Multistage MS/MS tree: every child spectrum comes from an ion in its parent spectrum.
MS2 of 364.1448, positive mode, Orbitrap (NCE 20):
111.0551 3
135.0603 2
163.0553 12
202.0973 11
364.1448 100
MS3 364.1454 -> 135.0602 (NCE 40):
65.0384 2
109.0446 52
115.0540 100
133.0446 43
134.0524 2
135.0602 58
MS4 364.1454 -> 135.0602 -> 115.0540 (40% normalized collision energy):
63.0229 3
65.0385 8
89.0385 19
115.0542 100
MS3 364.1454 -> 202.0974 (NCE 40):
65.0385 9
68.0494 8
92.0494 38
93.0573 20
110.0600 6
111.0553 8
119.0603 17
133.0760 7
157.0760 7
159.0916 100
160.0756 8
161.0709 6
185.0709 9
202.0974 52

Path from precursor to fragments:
C21H19FN3O2+ -(C12H11N3O2)-> C9H8F+ -(FH)-> C9H7+
C21H19FN3O2+ -(C10H7FO)-> C11H12N3O+
Adduct: [M+H]+
Formula: C21H18FN3O2
Smiles: Cc1ccnc(Oc2ccc(NC(=O)C3CC3c3ccc(F)cc3)cc2)n1
